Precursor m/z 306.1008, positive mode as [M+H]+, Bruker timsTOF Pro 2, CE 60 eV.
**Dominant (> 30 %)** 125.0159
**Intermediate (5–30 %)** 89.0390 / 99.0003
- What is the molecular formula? C15H16ClN3O2
- Enter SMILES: CCN(Cc1ccccc1Cl)C(=O)c1ccc(=O)n(C)n1
